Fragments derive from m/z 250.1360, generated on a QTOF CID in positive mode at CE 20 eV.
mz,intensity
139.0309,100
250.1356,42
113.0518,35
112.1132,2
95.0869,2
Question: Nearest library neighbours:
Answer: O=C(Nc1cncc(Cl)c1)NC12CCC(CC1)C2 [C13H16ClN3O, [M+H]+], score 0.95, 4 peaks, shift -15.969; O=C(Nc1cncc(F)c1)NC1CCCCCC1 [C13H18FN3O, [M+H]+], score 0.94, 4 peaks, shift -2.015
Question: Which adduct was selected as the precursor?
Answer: [M+H]+
Question: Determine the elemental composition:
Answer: C13H16FN3O
Question: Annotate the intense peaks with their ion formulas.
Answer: 139.0309 C6H4FN2O+; 113.0518 C5H6FN2+
Question: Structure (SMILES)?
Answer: O=C(Nc1cncc(F)c1)N1CCC12CCCC2
